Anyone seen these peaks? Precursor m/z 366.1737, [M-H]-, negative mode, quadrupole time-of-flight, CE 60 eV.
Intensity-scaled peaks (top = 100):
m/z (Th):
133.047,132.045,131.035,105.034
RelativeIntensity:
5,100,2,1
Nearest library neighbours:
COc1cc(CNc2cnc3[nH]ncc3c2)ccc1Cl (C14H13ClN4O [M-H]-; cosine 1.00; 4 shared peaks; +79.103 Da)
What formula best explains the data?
C20H22FN5O
Inferred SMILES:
CC(C)n1ncc2cc(NC(=O)NC3CC(c4ccc(F)cc4)C3)cnc21
